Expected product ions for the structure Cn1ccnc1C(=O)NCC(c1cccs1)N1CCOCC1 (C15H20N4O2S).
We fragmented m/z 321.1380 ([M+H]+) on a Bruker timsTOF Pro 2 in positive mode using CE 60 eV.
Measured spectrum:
81.0460	5
82.0297	3
83.0611	5
97.0117	4
109.0404	100
125.0299	2
134.0066	8
148.0221	3
152.0175	2
178.0566	2
